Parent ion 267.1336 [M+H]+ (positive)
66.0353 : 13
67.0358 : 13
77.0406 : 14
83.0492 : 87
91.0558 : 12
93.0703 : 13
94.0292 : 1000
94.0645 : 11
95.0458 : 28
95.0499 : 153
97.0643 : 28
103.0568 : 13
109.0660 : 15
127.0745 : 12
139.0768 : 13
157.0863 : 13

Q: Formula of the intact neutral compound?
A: C13H18N2O4
Q: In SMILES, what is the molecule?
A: O=C(NCC(C(=O)O)C1CCOCC1)c1ccc[nH]1
Q: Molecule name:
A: 2-(oxan-4-yl)-3-[(1H-pyrrol-2-yl)formamido]propanoic acid
Q: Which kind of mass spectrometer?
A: Bruker timsTOF Pro 2
Q: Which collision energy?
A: 40 eV
Q: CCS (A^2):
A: 228.0
